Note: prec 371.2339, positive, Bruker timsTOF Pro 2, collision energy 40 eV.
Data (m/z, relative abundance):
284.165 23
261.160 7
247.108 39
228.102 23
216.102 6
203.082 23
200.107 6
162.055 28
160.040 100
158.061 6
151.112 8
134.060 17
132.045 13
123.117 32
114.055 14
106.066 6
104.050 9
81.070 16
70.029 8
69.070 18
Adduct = [M+H]+
Formula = C22H30N2O3
Smiles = CC(C)=CC1C(C(=O)Nc2cccc(C(=O)N3CCOCC3)c2C)C1(C)C
